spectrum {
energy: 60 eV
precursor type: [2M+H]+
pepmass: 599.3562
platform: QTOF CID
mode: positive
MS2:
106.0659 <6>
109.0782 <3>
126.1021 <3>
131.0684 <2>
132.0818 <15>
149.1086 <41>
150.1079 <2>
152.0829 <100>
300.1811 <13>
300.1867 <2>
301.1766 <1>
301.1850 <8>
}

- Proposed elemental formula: C16H21N5O
- Which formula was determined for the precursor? C32H43N10O2+
- double_bond_equivalents: 9
- SMILES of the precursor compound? Cc1nn(C)c(C)c1NC(=O)N1CCCC1c1cccnc1
